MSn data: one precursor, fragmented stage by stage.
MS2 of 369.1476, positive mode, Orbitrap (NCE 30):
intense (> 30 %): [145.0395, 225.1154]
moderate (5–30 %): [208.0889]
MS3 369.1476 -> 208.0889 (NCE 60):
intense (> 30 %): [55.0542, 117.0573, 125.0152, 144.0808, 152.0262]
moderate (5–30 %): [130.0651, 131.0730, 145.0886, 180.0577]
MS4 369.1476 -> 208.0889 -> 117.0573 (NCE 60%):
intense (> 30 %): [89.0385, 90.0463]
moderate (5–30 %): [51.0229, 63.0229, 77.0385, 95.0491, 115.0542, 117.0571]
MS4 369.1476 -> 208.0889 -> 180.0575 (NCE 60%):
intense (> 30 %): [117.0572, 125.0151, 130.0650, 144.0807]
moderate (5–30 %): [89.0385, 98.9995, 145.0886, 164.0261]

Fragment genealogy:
C20H22ClN4O+ -(C8H7N3O)-> C12H15ClN+ -(C4H8Cl)-> C8H7N+
C20H22ClN4O+ -(C8H7N3O)-> C12H15ClN+ -(C2H4)-> C10H11ClN+
Question: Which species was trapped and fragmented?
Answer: [M+H]+
Question: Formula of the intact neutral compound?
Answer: C20H21ClN4O
Question: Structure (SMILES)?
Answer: C(NC(=O)c1c[nH]c2ncccc12)C1CCN(c2cc(Cl)ccc2C)C1
